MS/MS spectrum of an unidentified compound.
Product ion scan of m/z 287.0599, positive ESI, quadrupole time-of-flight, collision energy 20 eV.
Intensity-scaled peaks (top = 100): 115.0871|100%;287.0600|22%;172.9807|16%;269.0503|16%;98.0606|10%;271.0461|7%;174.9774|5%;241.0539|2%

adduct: [M+H]+
neutral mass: 286.0520
precursor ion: C12H13ClFN2O3+
formula: C12H12ClFN2O3
rdbe: 7
smiles: CN1CCC(NC(=O)c2cc(F)cc(Cl)c2O)C1=O
